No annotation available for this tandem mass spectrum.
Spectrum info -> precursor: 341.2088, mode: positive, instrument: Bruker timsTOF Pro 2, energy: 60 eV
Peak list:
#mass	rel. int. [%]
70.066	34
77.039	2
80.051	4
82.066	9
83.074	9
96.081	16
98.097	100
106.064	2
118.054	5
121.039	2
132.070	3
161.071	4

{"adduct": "[M+H]+", "formula": "C18H24N6O", "smiles": "CN1CCC(n2cc(NC(=O)c3ccc(NC4CC4)nc3)cn2)CC1"}
